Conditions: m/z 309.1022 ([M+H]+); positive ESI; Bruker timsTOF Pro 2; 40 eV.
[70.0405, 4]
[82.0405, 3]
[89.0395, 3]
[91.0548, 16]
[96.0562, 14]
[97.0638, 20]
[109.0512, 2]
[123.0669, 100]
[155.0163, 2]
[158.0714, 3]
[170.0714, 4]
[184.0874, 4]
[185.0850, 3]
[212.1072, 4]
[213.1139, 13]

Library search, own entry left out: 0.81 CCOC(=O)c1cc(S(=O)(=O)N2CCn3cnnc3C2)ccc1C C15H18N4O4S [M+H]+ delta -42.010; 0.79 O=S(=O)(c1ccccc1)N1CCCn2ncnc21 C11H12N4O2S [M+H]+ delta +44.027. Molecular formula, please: C13H16N4O3S. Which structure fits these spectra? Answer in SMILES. COCc1cccc(S(=O)(=O)N2CCn3cnnc3C2)c1.
